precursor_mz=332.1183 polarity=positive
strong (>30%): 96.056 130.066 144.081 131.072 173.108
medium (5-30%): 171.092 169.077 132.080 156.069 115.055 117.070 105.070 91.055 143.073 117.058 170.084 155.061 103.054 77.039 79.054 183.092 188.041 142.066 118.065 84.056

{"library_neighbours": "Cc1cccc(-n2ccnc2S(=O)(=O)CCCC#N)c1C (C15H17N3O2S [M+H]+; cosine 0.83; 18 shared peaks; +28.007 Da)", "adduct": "[M+H]+", "neutral_mass": "331.1103", "formula": "C15H17N5O2S", "smiles": "Cc1cccc(-n2ccnc2S(=O)(=O)Cc2ncnn2C)c1C", "instrument": "Bruker timsTOF Pro 2", "collision_energy": "60 eV", "ccs": "172.8"}
